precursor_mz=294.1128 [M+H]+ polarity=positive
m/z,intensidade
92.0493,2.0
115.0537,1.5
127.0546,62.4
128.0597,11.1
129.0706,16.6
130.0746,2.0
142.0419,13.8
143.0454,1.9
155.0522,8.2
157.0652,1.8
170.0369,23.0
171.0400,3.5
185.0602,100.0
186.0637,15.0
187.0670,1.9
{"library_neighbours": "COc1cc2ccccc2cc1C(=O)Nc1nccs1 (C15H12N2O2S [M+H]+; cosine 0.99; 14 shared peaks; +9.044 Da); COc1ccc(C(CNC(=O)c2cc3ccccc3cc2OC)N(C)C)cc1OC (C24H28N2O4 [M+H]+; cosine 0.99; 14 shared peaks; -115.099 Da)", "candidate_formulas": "C18H15NO3 (+1.1 ppm), C10H16F5NO3 (+1.7 ppm), C16H17F2NS (+1.9 ppm); 32 CHNOPSFCl formulas within 10 ppm", "formula": "C18H15NO3", "smiles": "COc1cc2ccccc2cc1C(=O)OCc1ccccn1", "instrument": "Bruker timsTOF Pro 2", "collision_energy": "40 eV", "ccs": "167.3"}
